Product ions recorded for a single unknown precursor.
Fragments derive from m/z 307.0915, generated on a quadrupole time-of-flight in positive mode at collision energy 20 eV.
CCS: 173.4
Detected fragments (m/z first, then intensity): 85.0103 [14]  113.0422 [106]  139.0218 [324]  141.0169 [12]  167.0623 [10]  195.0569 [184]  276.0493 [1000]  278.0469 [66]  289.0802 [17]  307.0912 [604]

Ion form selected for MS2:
[M+H]+
Elemental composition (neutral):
C15H15FN2O2S
Any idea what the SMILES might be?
O=C(Nc1ccc(F)c(C(=O)NC)c1)c1sccc1CC
